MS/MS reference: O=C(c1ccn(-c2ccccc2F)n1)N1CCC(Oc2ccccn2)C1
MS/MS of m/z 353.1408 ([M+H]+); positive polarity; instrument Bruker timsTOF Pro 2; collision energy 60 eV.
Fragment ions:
tall (above 30% of base peak): [134.0405; 189.0464 [C10H6FN2O+]]
medium (5-30%): [78.0340 [C5H4N+]; 95.0295 [C6H4F+]; 96.0448 [C5H6NO+]; 107.0295; 114.0340 [C8H4N+]; 141.0452 [C9H5N2+]; 160.0436 [C9H5FN2+]]
short (below 5%): [75.0230 [C6H3+]; 122.0403; 133.0381 [C7H5N2O+]]
Collision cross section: 184.2
